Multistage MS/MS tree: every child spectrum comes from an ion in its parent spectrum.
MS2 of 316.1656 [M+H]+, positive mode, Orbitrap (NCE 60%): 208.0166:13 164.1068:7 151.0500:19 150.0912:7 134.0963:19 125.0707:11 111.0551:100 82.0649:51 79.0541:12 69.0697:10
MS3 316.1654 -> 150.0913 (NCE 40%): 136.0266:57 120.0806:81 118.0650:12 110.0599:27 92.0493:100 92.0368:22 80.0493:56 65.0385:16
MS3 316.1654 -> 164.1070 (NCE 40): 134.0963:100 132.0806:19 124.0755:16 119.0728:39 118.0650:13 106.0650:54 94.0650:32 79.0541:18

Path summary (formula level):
C17H22N3O3+ -(C8H10N2O2)-> C9H12NO+
C17H22N3O3+ -(C7H8N2O2)-> C10H14NO+
Elemental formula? C17H21N3O3
Molecular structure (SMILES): COc1ncccc1NC(=O)CC1(n2cccc2)CCOCC1
Proposed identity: EiM08-38832
